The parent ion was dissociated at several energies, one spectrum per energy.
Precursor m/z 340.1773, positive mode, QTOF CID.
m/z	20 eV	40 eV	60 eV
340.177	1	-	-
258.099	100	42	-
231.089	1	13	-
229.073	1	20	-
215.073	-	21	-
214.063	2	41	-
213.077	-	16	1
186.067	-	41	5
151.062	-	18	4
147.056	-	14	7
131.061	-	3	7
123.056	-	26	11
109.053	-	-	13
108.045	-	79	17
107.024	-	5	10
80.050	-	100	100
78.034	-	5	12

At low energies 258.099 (C12H12N5O2+) dominates the spectrum; 80.050 (C5H6N+) does so at high energies.
Adduct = [M+H]+
Fragments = 258.099 C12H12N5O2+, 151.062 C6H7N4O+, 147.056 C8H7N2O+, 123.056 C6H7N2O+, 109.053 C4H5N4+, 108.045 C6H6NO+, 80.050 C5H6N+, 78.034 C5H4N+
Formula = C18H21N5O2
Smiles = Cc1noc2ncnc(NCc3ccnc(OC4CCCCC4)c3)c12
